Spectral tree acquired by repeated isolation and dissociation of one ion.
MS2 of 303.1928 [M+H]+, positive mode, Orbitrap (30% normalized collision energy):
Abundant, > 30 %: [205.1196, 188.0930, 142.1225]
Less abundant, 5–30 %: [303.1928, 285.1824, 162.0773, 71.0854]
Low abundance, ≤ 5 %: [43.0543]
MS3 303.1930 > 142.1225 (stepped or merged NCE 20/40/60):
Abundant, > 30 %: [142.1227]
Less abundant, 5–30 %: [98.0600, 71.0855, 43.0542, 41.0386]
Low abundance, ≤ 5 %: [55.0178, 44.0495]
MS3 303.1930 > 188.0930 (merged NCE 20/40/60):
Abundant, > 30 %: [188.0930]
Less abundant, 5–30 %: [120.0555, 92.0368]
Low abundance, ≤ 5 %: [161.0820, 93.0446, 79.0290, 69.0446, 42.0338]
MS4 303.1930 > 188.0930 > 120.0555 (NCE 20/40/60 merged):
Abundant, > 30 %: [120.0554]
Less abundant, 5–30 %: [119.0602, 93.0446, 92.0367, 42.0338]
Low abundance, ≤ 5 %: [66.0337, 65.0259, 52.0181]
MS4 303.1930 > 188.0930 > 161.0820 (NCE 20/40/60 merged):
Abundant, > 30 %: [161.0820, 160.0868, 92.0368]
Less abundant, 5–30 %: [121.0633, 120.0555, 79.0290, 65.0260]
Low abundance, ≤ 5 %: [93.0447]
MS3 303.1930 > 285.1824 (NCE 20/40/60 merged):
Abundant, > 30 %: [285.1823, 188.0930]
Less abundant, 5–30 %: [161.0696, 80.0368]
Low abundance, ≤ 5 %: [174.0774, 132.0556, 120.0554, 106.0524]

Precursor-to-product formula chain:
C15H23N6O+ -(C7H7N5)-> C8H16NO+
C15H23N6O+ -(C6H13NO)-> C9H10N5+ -(C3H4N2)-> C6H6N3+
C15H23N6O+ -(C6H13NO)-> C9H10N5+ -(CHN)-> C8H9N4+
C15H23N6O+ -(H2O)-> C15H21N6+
- Assigned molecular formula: C15H22N6O
- Proposed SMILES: CCC(CC)C(=O)NCCNc1ccc(-n2cccn2)nn1
